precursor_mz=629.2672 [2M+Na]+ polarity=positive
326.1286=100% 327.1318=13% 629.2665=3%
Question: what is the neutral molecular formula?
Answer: C16H18FN3O2
Question: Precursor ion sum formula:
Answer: C32H36F2N6NaO4+
Question: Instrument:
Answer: Bruker timsTOF Pro 2
Question: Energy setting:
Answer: 20 eV
Question: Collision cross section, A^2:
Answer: 252.2
